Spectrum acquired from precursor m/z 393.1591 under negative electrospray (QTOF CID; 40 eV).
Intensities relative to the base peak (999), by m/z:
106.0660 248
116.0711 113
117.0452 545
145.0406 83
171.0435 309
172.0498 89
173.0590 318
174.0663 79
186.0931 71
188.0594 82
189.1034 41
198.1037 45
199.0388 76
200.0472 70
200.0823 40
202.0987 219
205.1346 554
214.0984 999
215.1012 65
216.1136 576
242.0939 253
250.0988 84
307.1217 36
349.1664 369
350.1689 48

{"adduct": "[M-H]-", "fragments": "349.1664 C20H21N4O2-, 242.0939 C13H12N3O2-, 216.1136 C12H14N3O-, 214.0984 C12H12N3O-, 205.1346 C12H17N2O-, 202.0987 C11H12N3O-, 117.0452 C7H5N2-, 106.0660 C7H8N-", "formula": "C21H22N4O4", "smiles": "CCCN(CC(=O)Nc1ccccc1C)C(=O)c1ccc2[nH]nc(C(=O)O)c2c1", "name": "5-({[(2-methylphenyl)carbamoyl]methyl}(propyl)carbamoyl)-1H-indazole-3-carboxylic acid"}
